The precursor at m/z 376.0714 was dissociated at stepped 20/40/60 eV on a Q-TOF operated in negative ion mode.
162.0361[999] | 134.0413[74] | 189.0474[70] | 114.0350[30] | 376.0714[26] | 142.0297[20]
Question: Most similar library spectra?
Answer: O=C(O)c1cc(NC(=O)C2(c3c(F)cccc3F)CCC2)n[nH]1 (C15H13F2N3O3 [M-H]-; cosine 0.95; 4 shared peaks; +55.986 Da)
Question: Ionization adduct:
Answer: [M-H]-
Question: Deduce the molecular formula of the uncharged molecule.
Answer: C18H11F4N3O2
Question: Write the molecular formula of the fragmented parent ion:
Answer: C18H10F4N3O2-
Question: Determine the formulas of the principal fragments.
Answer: 189.0474 C10H6FN2O-
Question: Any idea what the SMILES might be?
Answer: O=C(Nc1ccccc1C(F)(F)F)c1nn(-c2ccc(F)cc2)ccc1=O
Question: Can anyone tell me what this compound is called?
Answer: 1-(4-fluorophenyl)-4-oxo-N-[2-(trifluoromethyl)phenyl]-1,4-dihydropyridazine-3-carboxamide
